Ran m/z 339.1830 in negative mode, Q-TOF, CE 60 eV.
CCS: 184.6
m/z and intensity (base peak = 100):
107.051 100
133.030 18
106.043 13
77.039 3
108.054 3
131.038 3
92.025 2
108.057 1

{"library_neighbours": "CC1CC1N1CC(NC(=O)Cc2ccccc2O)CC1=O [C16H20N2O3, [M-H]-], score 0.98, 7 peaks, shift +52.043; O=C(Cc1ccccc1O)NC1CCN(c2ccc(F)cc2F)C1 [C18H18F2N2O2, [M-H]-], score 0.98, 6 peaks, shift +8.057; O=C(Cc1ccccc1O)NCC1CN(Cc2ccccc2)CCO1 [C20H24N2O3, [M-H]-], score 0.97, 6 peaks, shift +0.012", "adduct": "[M-H]-", "formula": "C19H24N4O2", "precursor_ion": "C19H23N4O2-", "smiles": "CN1CCN(c2ncccc2CNC(=O)Cc2ccccc2O)CC1"}
